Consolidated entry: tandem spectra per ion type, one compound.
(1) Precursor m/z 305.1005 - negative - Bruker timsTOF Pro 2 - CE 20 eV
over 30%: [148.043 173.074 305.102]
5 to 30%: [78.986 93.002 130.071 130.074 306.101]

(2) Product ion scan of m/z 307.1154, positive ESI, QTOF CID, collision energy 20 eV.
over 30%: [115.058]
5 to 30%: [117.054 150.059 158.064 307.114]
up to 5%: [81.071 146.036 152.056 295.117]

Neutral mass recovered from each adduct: 306.1078 from 305.1005 as [M-H]-, 306.1081 from 307.1154 as [M+H]+.
Molecular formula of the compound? C12H22N2O3S2. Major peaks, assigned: from the [M+H]+ precursor, 158.064 C7H12NOS+; 150.059 C5H12NO2S+; 115.058 C6H11S+. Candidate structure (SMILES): C1(C)(CNC(=O)NC2CCCS(=O)(=O)C2)CCCS1. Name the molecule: 1-(1,1-dioxo-1lambda6-thian-3-yl)-3-[(2-methylthiolan-2-yl)methyl]urea.
